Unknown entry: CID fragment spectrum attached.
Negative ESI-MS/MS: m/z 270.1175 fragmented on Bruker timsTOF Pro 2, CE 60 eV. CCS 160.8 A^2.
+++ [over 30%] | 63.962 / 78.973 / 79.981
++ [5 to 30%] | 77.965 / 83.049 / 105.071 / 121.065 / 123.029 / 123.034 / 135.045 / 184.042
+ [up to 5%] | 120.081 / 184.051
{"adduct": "[M-H]-", "neutral_mass": "271.1242", "precursor_ion": "C13H20NO3S-", "fragments": "123.034 C3H9NO2S-; 123.029 C7H7S-; 105.071 C8H9-; 83.049 C5H7O-; 79.981 H2NO2S-; 78.973 HNO2S-; 77.965 NO2S-; 63.962 O2S-", "formula": "C13H21NO3S", "rdbe": "4", "groups": "alcohol, sulfonamide, benzene ring", "smiles": "c1cc(C)c(S(=O)(=O)NC(CC)CCO)cc1C", "name": "N-(1-hydroxypentan-3-yl)-2,5-dimethylbenzene-1-sulfonamide"}
